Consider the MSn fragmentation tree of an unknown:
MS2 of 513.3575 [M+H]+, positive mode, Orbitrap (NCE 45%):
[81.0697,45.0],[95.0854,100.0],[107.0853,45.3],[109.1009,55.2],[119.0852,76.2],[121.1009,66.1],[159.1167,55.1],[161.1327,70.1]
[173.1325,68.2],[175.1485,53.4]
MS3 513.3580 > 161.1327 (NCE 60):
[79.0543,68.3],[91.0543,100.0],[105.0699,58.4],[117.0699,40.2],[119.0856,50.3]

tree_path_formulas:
C32H49O5+ -(C20H32O5)-> C12H17+
Formula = C32H48O5
Class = Lipids and lipid-like molecules > Prenol lipids > Triterpenoids
Smiles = CC(=O)OC1CCC2(C)C(CCC3(C)C2C(=O)C=C2C4C(C)C(C)CCC4(C)CCC23C)C1(C)C(=O)O
Name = AKBA
